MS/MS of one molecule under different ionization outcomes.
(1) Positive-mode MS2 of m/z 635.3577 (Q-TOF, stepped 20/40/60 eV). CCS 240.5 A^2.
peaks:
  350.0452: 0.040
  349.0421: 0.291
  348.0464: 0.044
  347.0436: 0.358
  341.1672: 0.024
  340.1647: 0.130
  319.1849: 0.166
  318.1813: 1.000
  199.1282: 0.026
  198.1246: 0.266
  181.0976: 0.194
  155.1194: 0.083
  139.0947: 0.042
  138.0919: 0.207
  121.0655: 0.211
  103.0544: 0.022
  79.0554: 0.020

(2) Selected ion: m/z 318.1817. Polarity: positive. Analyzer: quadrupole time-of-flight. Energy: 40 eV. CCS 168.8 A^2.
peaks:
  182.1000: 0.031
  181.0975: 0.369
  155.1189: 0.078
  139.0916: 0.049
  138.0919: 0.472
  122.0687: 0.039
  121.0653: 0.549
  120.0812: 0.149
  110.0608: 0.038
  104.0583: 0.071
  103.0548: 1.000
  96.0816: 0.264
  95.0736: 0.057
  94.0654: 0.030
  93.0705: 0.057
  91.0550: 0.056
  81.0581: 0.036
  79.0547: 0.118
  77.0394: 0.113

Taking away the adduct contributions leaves 317.1752 from 635.3577 as [2M+H]+; 317.1744 from 318.1817 as [M+H]+.
- Composition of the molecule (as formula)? C17H23N3O3
- Which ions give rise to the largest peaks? from the [M+H]+ precursor, 181.0975 C9H13N2O2+, 138.0919 C8H12NO+, 121.0653 C8H9O+, 103.0548 C8H7+, 96.0816 C6H10N+
- In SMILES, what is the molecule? N(CC(C)c1c(C)noc1C)C(=O)NC(CO)c1ccccc1
- What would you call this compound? 3-[2-(3,5-dimethyl-1,2-oxazol-4-yl)propyl]-1-[(1S)-2-hydroxy-1-phenylethyl]urea
